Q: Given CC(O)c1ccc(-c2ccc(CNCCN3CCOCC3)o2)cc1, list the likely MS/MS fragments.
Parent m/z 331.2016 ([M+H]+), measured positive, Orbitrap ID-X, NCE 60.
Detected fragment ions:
peak_mz & intensity & ion \\
186.0674 & 100 & C12H10O2+ \\
201.0909 & 96 & C13H13O2+ \\
157.0647 & 39 & C11H9O+ \\
43.0179 & 14 & C2H3O+ \\
158.0725 & 8 & C11H10O+ \\
159.0804 & 7 & C11H11O+ \\
131.0855 & 5 & C10H11+ \\
129.0699 & 4 & C10H9+ \\
